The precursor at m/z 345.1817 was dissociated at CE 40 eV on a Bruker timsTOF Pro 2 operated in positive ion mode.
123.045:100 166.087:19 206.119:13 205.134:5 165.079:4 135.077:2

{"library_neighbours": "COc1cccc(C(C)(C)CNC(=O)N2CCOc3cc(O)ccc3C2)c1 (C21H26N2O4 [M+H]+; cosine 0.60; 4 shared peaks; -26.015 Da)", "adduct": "[M+H]+", "formula": "C19H24N2O4", "precursor_ion": "C19H25N2O4+", "smiles": "Cc1cc(C)c(C(=O)NCCN(C(=O)c2oc(C)cc2C)C2CC2)o1"}
